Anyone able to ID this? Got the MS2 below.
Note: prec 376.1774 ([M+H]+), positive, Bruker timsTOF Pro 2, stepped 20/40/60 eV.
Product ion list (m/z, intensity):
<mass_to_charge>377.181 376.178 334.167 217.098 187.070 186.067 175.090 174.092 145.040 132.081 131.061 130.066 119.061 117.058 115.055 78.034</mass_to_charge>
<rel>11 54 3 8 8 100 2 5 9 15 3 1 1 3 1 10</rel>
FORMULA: C21H21N5O2
SMILES: N1(C(=O)c2cnn(-c3ccccn3)c2C)CCc2c(cccc2NC(C)=O)C1
